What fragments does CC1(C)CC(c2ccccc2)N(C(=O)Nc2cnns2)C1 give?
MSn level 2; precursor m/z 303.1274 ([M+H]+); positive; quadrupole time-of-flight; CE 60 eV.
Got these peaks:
strong (>30%): 91.055 [C7H7+] 117.070 [C9H9+] 115.055 [C9H7+]
medium (5-30%): 129.070 [C10H9+] 105.070 [C8H9+] 103.055 [C8H7+] 77.039 [C6H5+]
weak (<5%): 130.076 [C10H10+] 142.078 [C11H10+] 131.085 [C10H11+] 128.063 [C10H8+] 79.055 [C6H7+] 174.128 [C12H16N+] 105.034 [C7H5O+]
Collision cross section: 170.5
